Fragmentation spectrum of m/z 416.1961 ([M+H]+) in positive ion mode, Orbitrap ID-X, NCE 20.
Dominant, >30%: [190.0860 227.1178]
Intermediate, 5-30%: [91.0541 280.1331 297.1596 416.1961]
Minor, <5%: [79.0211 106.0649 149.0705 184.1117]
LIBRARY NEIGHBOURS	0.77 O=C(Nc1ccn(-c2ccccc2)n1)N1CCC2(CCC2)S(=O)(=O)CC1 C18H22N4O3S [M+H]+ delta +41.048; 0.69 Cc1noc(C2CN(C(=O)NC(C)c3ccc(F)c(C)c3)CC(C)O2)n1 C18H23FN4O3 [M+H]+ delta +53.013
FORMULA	C25H25N3O3
PRECURSOR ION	C25H26N3O3+
SMILES	COc1ccc(N2CC(NC(=O)N(Cc3ccccc3)c3ccccc3)CC2=O)cc1
